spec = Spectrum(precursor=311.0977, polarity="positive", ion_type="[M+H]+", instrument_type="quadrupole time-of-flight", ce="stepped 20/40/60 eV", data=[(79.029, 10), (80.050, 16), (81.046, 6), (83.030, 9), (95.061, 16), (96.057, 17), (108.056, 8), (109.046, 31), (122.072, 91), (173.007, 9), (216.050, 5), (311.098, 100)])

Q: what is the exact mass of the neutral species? 310.0900. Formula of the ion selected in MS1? C13H16FN4O2S+. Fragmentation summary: 173.007 C7H6FO2S+; 122.072 C6H8N3+; 109.046 C7H6F+; 108.056 C5H6N3+; 79.029 C4H3N2+. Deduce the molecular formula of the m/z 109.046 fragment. C7H6F+. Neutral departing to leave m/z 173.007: C6H10N4. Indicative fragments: 109.046 = fluorobenzyl. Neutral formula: C13H15FN4O2S. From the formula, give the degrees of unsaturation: 8. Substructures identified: aniline nitrogen; sulfonamide; benzene ring; pyrimidine; aryl fluoride. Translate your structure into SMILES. c1(C)ccc(F)c(S(=O)(=O)NCCNc2ncccn2)c1.
